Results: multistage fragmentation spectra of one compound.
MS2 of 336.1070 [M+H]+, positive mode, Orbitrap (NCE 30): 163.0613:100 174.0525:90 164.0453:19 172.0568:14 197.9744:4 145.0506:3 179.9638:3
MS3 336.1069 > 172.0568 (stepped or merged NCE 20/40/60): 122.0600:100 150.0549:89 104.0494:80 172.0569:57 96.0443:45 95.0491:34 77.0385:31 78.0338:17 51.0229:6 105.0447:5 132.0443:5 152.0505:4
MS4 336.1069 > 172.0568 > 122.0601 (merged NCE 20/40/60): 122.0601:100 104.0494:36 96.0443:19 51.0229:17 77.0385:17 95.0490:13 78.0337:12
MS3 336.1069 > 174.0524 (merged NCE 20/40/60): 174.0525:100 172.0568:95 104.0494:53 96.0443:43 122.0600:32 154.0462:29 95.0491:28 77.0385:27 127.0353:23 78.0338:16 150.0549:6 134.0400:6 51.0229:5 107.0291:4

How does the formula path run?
C15H13F3N5O+ -(C7H6N4O)-> C8H7F3N+
1. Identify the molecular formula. C15H12F3N5O
2. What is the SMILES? CC(NC(=O)c1ccnc2ccnn12)c1ccc(C(F)(F)F)nc1
